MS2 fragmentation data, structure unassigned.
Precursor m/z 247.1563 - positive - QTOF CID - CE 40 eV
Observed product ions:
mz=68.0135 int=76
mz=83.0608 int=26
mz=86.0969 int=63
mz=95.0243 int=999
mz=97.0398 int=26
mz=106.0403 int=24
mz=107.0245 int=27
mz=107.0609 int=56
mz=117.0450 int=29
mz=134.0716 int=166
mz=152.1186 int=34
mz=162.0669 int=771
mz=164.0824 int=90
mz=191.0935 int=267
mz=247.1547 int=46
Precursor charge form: [M+H]+
Empirical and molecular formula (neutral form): C13H18N4O
Present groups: amide, aniline nitrogen, pyrimidine
Any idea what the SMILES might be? CCC1CN(C(=O)c2cnc(C3CC3)nc2N)C1
